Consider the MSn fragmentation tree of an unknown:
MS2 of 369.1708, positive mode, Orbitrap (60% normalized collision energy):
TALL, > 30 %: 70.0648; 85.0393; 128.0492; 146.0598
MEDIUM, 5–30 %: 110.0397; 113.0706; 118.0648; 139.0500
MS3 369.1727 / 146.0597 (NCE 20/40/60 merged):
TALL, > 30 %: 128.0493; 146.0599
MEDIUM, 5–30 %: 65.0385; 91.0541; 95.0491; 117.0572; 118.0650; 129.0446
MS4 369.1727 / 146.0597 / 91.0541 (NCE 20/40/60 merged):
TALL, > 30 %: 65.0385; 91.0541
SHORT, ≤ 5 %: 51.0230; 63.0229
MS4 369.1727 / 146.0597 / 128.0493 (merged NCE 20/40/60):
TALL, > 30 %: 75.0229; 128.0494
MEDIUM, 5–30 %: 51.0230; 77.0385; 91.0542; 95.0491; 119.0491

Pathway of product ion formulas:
C20H22FN4O2+, minus C11H14FN3O gives C9H8NO+, minus C2HNO gives C7H7+
C20H22FN4O2+, minus C11H14FN3O gives C9H8NO+, minus H2O gives C9H6N+
{"adduct": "[M+H]+", "formula": "C20H21FN4O2", "smiles": "O=C(Nc1ccc(F)cc1)NC1CCN(C(=O)N2CCc3ccccc32)C1"}
